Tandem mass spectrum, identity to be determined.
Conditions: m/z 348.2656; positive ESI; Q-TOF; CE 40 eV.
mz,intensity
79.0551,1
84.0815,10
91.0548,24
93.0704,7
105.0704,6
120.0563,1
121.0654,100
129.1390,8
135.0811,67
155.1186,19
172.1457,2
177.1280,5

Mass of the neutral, [M+H]+ basis: 348.2656 - 1.0073 = 347.2583 Da
10 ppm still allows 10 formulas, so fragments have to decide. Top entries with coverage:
C13H33N9S +1.0 ppm, 19%
C20H33N3O2 +3.0 ppm, 100%
C15H34ClN7 +5.5 ppm, 84%
C15H31F2N7 -7.4 ppm, 87%
C25H33N -8.6 ppm, 19%
Selected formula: C20H33N3O2 (error +3.0 ppm, RDBE 6).
Consistent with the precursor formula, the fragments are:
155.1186 C8H15N2O+, loss of C12H19NO
129.1390 C7H17N2+, loss of C13H17NO2
121.0654 C8H9O+, loss of C12H25N3O
91.0548 C7H7+, loss of C13H27N3O2; benzyl/tropylium
84.0815 C5H10N+, loss of C15H24N2O2
Fragment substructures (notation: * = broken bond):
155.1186 *C(=O)N1CCC(CN(C)C)C1
129.1390 *N1CCC(CN(C)C)C1
121.0654 *C(*)c1ccccc1OC
Hence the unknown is COc1ccccc1C(NC(=O)N1CCC(CN(C)C)C1)C(C)(C)C, corresponding to C20H33N3O2.
